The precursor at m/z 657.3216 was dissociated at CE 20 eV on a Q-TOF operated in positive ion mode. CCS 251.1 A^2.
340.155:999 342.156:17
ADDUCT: [2M+Na]+
FORMULA: C16H20FN5O
